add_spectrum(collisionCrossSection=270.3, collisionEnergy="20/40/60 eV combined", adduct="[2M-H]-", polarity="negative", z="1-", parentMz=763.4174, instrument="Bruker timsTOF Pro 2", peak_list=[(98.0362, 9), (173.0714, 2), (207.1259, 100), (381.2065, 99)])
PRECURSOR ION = C40H51N12O4-
FRAGMENTS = 207.1259 C10H15N4O-, 98.0362 C3H4N3O-
FORMULA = C20H26N6O2
SMILES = Cn1c(C2C(C3CC3)CCN2C(=O)NCc2ccnc(C3CC3)c2)n[nH]c1=O
